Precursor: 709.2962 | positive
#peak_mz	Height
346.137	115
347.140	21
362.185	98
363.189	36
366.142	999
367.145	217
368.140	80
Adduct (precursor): [2M+Na]+. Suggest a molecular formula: C16H23F2N3OS. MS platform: Bruker timsTOF Pro 2. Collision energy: stepped 20/40/60 eV. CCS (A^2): 255.8.
